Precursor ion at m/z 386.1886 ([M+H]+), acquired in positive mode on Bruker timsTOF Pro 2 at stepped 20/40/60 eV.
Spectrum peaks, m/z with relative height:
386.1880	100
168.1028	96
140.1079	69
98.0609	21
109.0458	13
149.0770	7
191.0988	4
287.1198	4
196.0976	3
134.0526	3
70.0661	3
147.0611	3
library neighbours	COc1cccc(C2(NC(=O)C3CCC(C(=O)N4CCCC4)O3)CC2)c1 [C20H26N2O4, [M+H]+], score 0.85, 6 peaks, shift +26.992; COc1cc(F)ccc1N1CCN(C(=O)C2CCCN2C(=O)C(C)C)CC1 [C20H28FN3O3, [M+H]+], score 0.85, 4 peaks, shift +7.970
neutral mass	385.1802
candidate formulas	C21H24FN3O3 (+3.0 ppm), C24H23N3O2 (+6.0 ppm), C11H28N7O6P (-6.6 ppm), C17H33Cl2NO4 (+6.9 ppm); 73 CHNOPSFCl formulas within 10 ppm
formula	C21H24FN3O3
fragments	287.1198 C16H16FN2O2+; 191.0988 C11H12FN2+; 149.0770 C10H10F+; 140.1079 C8H14NO+; 134.0526 C9H7F+; 109.0458 C7H6F+; 98.0609 C5H8NO+; 70.0661 C4H8N+
diagnostic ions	109.0458 = fluorobenzyl; 70.0661 = pyrrolinium (proline/pyrrolidine immonium)
rdbe	11
smiles	Cc1ccc(F)cc1C1(c2noc(C3CCC(C(=O)N4CCCC4)O3)n2)CC1
name	3-[1-(5-fluoro-2-methylphenyl)cyclopropyl]-5-[(2S,5R)-5-(pyrrolidine-1-carbonyl)oxolan-2-yl]-1,2,4-oxadiazole
